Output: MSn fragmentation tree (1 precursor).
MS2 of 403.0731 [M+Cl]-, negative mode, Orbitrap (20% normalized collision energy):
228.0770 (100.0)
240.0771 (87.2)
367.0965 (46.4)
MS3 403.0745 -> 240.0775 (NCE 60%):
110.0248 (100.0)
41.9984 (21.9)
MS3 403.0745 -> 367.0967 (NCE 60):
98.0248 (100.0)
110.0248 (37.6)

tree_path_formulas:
C19H17Cl2N4O2- -(C6H7Cl2N)-> C13H10N3O2-
C19H17Cl2N4O2- -(ClH)-> C19H16ClN4O2-
Molecular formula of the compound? C19H17ClN4O2. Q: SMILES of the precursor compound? C1C(C(=O)NCc2nc3ccccc3[nH]2)CC(=O)N1c1ccc(Cl)cc1. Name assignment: N-[(1H-1,3-benzodiazol-2-yl)methyl]-1-(4-chlorophenyl)-5-oxopyrrolidine-3-carboxamide.
